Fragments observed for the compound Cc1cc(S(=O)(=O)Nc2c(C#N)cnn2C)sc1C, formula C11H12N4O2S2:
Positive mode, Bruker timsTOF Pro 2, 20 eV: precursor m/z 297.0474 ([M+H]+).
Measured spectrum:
(111.027, 67) [C6H7S+] / (121.051, 49) [C5H5N4+] / (127.022, 133) /
(174.989, 999) [C6H7O2S2+] / (176.984, 34) / (185.013, 573) [C5H5N4O2S+] /
(233.088, 39) / (297.048, 657) [C11H13N4O2S2+]
CCS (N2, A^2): 164.4
